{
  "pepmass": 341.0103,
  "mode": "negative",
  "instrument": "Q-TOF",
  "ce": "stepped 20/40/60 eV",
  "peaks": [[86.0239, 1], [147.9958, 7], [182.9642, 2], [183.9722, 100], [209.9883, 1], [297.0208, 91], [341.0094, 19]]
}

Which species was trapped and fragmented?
[M-H]-
Exact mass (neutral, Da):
342.0174
Determine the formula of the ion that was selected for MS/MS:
C14H11Cl2N2O4-
Annotated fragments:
297.0208 C13H11Cl2N2O2-; 183.9722 C8H4Cl2N-; 147.9958 C8H3ClN-
Characteristic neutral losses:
CO2 (carbon dioxide) to 297.0208
Formula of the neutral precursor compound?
C14H12Cl2N2O4
Translate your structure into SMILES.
O=C(O)C1COCCN1C(=O)c1[nH]c2ccc(Cl)cc2c1Cl
